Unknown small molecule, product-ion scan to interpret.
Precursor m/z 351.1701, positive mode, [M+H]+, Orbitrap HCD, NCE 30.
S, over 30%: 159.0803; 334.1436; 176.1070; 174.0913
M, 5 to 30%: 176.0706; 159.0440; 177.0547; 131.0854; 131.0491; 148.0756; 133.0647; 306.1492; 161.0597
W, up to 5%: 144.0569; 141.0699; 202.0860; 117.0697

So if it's [M+H]+, the molecule itself is 351.1701 - 1.0073 = 350.1628 Da.
Considering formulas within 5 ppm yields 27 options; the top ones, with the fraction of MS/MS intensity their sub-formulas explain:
C21H22N2O3 -0.6 ppm, 100%
C14H22N8OS -2.6 ppm, 80%
C18H23FN2O4 -3.9 ppm, 84%
Record: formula C21H22N2O3; mass accuracy -0.6 ppm; RDBE 12; chosen by fragment support.
Sub-formulas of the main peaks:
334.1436 C21H20NO3+, loss of ammonia (H3N)
176.1070 C11H14NO+, loss of C10H9NO2
176.0706 C10H10NO2+, loss of C11H13NO
174.0913 C11H12NO+, loss of C10H11NO2
159.0803 C11H11O+, loss of C10H12N2O2
159.0440 C10H7O2+, loss of C11H16N2O
131.0854 C10H11+, loss of C11H12N2O3
Structure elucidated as NC(=O)c1ccccc1CCC(=O)N1Cc2ccc(O)cc2C2(CC2)C1; its formula is C21H22N2O3.
